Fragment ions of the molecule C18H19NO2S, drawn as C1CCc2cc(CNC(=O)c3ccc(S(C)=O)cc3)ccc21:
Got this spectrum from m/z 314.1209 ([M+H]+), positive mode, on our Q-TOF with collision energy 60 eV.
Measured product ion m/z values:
91.0547 / 98 C7H7+ | 92.0261 / 3 | 103.0549 / 6 C8H7+ | 105.0704 / 4 C8H9+ | 115.0548 / 40 C9H7+ | 116.0624 / 62 C9H8+ | 120.0210 / 3 | 121.0289 / 5 | 127.0549 / 2 C10H7+ | 128.0624 / 8 C10H8+ | 129.0703 / 25 C10H9+ | 131.0859 / 100 C10H11+
CCS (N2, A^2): 182.2
